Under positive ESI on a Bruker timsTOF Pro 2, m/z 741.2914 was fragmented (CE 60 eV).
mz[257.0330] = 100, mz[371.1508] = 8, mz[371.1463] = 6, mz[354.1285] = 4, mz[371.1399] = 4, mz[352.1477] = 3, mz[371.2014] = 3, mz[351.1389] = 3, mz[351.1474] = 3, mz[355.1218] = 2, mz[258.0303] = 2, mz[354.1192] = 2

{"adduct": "[2M+H]+", "formula": "C17H18F4N4O", "groups": "amide, primary amine, benzene ring, piperidine, pyrazole, trifluoromethyl, aryl fluoride", "name": "1-{1-[1-(2-fluorophenyl)-5-(trifluoromethyl)-1H-pyrazole-4-carbonyl]piperidin-4-yl}methanamine", "smiles": "NCC1CCN(C(=O)c2cnn(-c3ccccc3F)c2C(F)(F)F)CC1"}
